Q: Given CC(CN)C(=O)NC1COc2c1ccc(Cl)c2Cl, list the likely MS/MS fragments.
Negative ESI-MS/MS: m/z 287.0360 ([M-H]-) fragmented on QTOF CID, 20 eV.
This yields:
287.0370	100
201.9832	39
244.0308	36
213.9829	10
174.9727	5
101.0721	4
270.0098	4
160.9561	3
186.9722	3
72.0461	3
200.9747	2
CCS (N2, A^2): 163.4
